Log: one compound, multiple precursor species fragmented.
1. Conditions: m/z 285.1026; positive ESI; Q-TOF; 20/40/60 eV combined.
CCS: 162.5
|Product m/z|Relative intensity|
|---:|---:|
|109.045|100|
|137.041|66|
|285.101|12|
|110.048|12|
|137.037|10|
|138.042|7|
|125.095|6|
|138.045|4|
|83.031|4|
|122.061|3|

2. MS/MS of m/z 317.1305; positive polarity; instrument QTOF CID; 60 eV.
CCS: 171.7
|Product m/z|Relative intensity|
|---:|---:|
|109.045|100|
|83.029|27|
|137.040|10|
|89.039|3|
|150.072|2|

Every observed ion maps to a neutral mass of 316.1215 from 285.1026 as [M+H-CH3OH]+, 316.1232 from 317.1305 as [M+H]+.
Question: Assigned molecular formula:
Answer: C17H17FN2O3
Question: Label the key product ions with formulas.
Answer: from the [M+H-CH3OH]+ precursor, 109.045 C7H6F+
Question: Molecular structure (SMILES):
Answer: COC(=O)CN(C(=O)c1cc(C)cc(F)c1)c1cccc(C)n1
